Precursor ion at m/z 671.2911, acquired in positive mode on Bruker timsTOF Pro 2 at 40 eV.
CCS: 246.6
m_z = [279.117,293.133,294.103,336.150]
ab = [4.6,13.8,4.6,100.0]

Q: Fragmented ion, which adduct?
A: [2M+H]+
Q: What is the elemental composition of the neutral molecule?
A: C15H21N5O2S
Q: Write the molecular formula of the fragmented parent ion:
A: C30H43N10O4S2+
